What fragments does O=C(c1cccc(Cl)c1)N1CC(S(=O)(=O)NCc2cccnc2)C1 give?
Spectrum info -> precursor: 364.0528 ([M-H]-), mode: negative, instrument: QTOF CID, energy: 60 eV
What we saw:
MZ=63.9632|INT=54 (O2S-)
MZ=64.9711|INT=83 (HO2S-)
MZ=78.0349|INT=100 (C5H4N-)
MZ=110.9996|INT=12 (C6H4Cl-)
MZ=117.0470|INT=8
MZ=118.0287|INT=5 (C7H4NO-)
MZ=153.0132|INT=7 (C6H5N2OS-)
MZ=205.0167|INT=3
Collision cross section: 187.3
